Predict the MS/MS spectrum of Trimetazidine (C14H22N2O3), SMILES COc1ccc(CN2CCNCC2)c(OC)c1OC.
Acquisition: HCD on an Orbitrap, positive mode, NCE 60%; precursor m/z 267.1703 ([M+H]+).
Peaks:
65.0384	5	C5H5+
67.0541	2	C5H7+
78.0462	5
91.0540	37	C7H7+
93.0697	2	C7H9+
95.0490	6
105.0333	2	C7H5O+
106.0412	6	C7H6O+
107.0490	4	C7H7O+
108.0568	7	C7H8O+
109.0646	4	C7H9O+
121.0282	8	C7H5O2+
121.0646	2	C8H9O+
123.0438	2	C7H7O2+
123.0803	3	C8H11O+
135.0439	22	C8H7O2+
136.0517	49	C8H8O2+
151.0388	33	C8H7O3+
165.0545	23	C9H9O3+
166.0622	100	C9H10O3+
